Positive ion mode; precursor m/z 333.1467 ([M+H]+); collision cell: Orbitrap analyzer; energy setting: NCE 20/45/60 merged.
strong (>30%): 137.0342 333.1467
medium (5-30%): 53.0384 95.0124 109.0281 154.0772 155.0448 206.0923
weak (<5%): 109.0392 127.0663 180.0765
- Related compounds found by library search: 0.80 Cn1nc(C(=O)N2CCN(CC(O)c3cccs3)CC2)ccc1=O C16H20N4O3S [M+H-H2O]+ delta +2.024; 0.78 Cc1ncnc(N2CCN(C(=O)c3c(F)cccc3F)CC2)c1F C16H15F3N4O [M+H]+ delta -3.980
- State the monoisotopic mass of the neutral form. 332.1397
- Molecular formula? C15H17FN6O2
- Major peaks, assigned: 206.0923 C10H12N3O2+, 180.0765 C8H10N3O2+, 154.0772 C7H9FN3+, 137.0342 C6H5N2O2+, 53.0384 C4H5+
- In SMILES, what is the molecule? Cc1ncnc(N2CCN(C(=O)c3ccc(=O)n(C)n3)CC2)c1F
